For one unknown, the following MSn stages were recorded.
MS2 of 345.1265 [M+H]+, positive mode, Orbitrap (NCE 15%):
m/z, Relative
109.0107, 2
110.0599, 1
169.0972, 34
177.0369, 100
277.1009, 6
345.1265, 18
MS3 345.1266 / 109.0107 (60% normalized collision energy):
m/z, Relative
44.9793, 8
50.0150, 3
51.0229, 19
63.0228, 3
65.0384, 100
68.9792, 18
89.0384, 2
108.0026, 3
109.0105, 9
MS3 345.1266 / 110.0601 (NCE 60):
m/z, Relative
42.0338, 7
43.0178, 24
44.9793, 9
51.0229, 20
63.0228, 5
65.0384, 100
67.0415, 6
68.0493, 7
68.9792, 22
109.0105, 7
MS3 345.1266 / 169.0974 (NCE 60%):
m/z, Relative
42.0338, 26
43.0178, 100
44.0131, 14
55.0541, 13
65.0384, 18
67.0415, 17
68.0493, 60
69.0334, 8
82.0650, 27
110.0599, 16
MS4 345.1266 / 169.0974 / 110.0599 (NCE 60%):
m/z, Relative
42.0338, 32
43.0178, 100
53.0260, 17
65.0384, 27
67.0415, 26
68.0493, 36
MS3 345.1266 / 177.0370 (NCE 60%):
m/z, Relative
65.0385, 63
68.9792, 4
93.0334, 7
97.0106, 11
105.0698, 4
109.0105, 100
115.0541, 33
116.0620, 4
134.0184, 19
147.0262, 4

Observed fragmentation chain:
C18H21N2O3S+, minus C12H16N2O3 gives C6H5S+
C18H21N2O3S+, minus C12H13NO2S gives C6H8NO+
C18H21N2O3S+, minus C10H8OS gives C8H13N2O2+, minus C2H5NO gives C6H8NO+
C18H21N2O3S+, minus C8H12N2O2 gives C10H9OS+
Formula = C18H20N2O3S
Smiles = Cc1noc(C)c1CCC(=O)NCC(c1ccsc1)c1ccco1
